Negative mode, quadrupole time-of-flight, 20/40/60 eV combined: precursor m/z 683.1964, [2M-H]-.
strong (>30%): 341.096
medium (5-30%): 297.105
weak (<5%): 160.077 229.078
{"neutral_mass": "342.1016", "formula": "C18H15FN2O4", "fragments": "229.078 C13H10FN2O-", "groups": "carboxylic acid, amide, benzene ring, aryl fluoride", "smiles": "O=C(Nc1cccc(F)c1)c1cccc(NC(=O)C2CC2C(=O)O)c1"}
